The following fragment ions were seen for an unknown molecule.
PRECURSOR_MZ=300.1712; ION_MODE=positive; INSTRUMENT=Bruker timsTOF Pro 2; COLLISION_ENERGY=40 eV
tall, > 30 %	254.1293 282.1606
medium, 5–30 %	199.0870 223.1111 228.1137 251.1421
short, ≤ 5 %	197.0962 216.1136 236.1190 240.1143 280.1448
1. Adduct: [M+H]+
2. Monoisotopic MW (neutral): 299.1634
3. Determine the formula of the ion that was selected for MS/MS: C17H22N3O2+
4. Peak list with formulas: 282.1606 C17H20N3O+; 254.1293 C15H16N3O+; 251.1421 C16H17N3+; 240.1143 C14H14N3O+; 236.1190 C15H14N3+; 228.1137 C13H14N3O+; 216.1136 C12H14N3O+; 199.0870 C12H11N2O+
5. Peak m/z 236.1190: C15H14N3+
6. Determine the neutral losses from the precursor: H2O (water) to 282.1606
7. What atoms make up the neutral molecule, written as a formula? C17H21N3O2
8. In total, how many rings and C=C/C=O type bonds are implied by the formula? 9
9. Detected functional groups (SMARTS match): alcohol; aniline nitrogen; benzene ring; piperidine; pyrimidine
10. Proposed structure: OCCc1cccc(-c2cnc(N3CCCC(O)C3)nc2)c1
11. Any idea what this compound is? 1-{5-[3-(2-hydroxyethyl)phenyl]pyrimidin-2-yl}piperidin-3-ol
